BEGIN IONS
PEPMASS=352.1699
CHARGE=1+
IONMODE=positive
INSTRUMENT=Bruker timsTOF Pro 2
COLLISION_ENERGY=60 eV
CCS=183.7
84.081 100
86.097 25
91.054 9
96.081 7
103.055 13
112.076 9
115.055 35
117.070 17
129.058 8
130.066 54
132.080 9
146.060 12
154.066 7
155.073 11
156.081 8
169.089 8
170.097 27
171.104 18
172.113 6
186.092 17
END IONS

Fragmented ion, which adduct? [M+H]+. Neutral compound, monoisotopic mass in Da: 351.1617. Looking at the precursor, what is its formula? C17H26N3O3S+. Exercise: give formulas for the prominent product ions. 130.066 C9H8N+, 115.055 C9H7+, 84.081 C5H10N+. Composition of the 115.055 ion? C9H7+. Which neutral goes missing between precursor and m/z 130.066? C8H18N2O3S. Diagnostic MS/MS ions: 91.054 = benzyl/tropylium. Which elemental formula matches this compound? C17H25N3O3S. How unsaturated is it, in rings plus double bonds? 7. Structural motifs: lactam, tertiary amine, sulfonamide, benzene ring. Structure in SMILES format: CN(C)S(=O)(=O)c1cccc2c1CCN(C1CCCCNC1=O)C2.
